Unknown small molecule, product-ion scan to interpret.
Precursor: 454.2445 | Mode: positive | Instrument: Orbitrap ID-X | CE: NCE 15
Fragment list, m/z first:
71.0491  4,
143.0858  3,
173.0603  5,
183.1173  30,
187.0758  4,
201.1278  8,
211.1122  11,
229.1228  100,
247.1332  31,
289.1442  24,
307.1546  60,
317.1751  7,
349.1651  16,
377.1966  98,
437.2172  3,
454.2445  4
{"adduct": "[M+NH4]+", "precursor_ion": "C23H36NO8+", "formula": "C23H32O8", "rdbe": "8", "groups": "ester, lactone", "smiles": "C=C1C(=O)OC2CC(COC(=O)C(C)C)=C(C(C)CCCOC(C)=O)C(OC(C)=O)C12"}
